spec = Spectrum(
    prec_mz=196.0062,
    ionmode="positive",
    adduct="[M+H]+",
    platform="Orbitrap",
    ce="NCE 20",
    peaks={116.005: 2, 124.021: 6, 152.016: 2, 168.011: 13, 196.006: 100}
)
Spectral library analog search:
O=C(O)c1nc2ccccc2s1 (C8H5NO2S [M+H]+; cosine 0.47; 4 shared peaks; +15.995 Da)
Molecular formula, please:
C8H5NO3S
Note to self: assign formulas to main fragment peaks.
168.011 C7H6NO2S+; 124.021 C6H6NS+
Neutral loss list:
CO (carbon monoxide) to 168.011
Candidate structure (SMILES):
O=C(O)c1cnc(-c2ccoc2)s1
